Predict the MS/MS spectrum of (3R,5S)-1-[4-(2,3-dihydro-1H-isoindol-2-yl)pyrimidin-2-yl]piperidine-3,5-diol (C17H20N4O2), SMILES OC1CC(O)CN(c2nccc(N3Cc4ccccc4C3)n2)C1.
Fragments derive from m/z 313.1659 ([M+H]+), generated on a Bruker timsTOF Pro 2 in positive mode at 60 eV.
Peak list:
91.055 49 C7H7+
118.065 71 C8H8N+
128.052 47
168.069 57 C11H8N2+
169.076 85
196.087 58 C12H10N3+
237.114 100 C14H13N4+
251.129 36 C15H15N4+
CCS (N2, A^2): 175.4
